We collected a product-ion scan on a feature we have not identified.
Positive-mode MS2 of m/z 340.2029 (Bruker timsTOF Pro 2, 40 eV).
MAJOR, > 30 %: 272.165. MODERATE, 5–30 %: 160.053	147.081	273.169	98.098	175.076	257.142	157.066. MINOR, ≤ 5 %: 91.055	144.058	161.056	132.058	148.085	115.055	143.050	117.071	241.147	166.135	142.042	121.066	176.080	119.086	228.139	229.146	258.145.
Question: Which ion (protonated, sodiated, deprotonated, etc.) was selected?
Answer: [M+H]+
Question: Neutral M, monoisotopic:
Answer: 339.1947
Question: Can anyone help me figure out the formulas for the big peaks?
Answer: 272.165 C17H22NO2+, 257.142 C16H19NO2+, 175.076 C11H11O2+, 160.053 C8H6N3O+, 157.066 C11H9O+, 147.081 C10H11O+, 98.098 C6H12N+, 91.055 C7H7+
Question: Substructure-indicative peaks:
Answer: 91.055 = benzyl/tropylium
Question: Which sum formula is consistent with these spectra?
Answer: C20H25N3O2
Question: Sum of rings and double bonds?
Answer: 10
Question: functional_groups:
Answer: amide; methoxy; benzene ring; piperidine; pyrazole
Question: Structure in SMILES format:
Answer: COc1ccc(C2CC2C(=O)N2CCCCC2Cn2cccn2)cc1
